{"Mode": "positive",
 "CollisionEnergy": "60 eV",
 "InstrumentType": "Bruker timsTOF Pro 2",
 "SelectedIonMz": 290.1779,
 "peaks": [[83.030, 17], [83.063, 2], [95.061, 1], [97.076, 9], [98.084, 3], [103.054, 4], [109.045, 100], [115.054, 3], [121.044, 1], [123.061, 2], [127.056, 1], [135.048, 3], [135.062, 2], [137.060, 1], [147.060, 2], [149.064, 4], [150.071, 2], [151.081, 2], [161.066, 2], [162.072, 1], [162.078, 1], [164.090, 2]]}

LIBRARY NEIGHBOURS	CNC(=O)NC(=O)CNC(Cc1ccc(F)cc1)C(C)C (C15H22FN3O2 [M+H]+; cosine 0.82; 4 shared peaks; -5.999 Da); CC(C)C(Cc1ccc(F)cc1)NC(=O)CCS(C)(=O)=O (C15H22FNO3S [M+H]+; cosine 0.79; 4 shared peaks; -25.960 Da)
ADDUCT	[M+H]+
NEUTRAL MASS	289.1703
CANDIDATE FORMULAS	C15H20FN5 (+1.2 ppm), C9H22F3N5O2 (-6.7 ppm), C10H23N7OS (+7.4 ppm), C17H23NO3 (+9.8 ppm); 8 CHNOPSFCl formulas within 10 ppm
FORMULA	C15H20FN5
PRECURSOR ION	C15H21FN5+
DIAGNOSTIC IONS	109.045 = fluorobenzyl
NAME	1-[(3-fluorophenyl)methyl]-4-[(5-methyl-1H-1,2,4-triazol-3-yl)methyl]piperazine
SMILES	Cc1nc(CN2CCN(Cc3cccc(F)c3)CC2)n[nH]1
